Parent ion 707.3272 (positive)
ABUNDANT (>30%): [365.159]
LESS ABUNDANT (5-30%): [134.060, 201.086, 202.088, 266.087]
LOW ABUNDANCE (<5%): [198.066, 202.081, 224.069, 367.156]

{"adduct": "[2M+Na]+", "neutral_mass": "342.1692", "formula": "C18H22N4O3", "fragments": "365.159 C18H22N4NaO3+, 198.066 C11H8N3O+, 134.060 C8H8NO+", "groups": "amide; benzene ring", "smiles": "CC(=O)NC(C)(C)c1noc(-c2ccccc2N(C)C(=O)C2CC2)n1", "name": "N-{2-[3-(2-acetamidopropan-2-yl)-1,2,4-oxadiazol-5-yl]phenyl}-N-methylcyclopropanecarboxamide", "instrument": "Bruker timsTOF Pro 2", "collision_energy": "60 eV", "ccs": "253.6"}
